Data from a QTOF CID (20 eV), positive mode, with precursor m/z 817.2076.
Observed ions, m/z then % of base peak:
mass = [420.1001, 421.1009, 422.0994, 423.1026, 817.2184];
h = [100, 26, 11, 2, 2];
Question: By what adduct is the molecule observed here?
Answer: [2M+Na]+
Question: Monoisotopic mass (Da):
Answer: 397.1096
Question: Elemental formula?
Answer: C20H19N3O4S
